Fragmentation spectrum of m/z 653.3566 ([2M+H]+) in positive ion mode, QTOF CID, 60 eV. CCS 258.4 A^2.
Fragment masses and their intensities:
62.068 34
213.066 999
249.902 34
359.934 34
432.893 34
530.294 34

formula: C18H22N4O2
precursor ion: C36H45N8O4+
fragments: 213.066 C12H9N2O2+
rdbe: 10
smiles: CC1CC(N)CCN1C(=O)c1cccc(-c2noc(C3CC3)n2)c1
